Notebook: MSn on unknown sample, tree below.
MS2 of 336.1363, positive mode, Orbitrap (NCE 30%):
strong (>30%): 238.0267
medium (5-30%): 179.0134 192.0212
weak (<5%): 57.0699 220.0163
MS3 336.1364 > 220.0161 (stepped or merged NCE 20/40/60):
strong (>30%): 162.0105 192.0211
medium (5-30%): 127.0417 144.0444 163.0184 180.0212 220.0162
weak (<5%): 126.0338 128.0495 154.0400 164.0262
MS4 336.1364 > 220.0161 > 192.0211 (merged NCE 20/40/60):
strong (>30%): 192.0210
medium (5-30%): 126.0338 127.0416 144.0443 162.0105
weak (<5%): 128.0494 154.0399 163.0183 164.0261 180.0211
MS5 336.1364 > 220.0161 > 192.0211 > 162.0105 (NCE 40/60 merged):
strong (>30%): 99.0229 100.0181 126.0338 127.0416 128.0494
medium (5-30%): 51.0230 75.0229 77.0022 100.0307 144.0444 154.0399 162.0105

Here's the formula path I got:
C18H23ClNO3+ -(C7H16O)-> C11H7ClNO2+ -(CO)-> C10H7ClNO+ -(CH2O)-> C9H5ClN+
Question: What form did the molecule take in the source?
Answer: [M+H]+
Question: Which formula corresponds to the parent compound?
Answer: C18H22ClNO3
Question: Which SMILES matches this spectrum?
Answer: c1(Cl)ccc(OCC(=O)OC(C)CCCCC)c2ncccc12
Question: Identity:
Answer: Cloquintocet-mexyl
